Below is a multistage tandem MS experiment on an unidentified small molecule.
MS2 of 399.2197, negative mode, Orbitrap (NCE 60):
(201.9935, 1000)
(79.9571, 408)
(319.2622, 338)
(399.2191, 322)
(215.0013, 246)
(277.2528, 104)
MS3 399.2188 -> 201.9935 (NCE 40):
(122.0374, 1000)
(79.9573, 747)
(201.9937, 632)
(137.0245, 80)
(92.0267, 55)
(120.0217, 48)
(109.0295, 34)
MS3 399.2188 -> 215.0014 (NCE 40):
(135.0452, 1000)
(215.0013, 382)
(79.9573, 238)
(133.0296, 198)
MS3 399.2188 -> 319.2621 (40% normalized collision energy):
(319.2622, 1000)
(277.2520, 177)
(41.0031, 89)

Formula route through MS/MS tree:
C21H35O5S- -(C14H29)-> C7H6O5S-
C21H35O5S- -(C13H28)-> C8H7O5S-
C21H35O5S- -(O3S)-> C21H35O2-
Adduct: [M-H]-
Formula: C21H36O5S
Class: Organic acids and derivatives > Organic sulfuric acids and derivatives > Arylsulfates
Smiles: CC(C)CCCCCCCCCCCCc1cc(O)cc(OS(=O)(=O)O)c1
Name: Panosialin wA
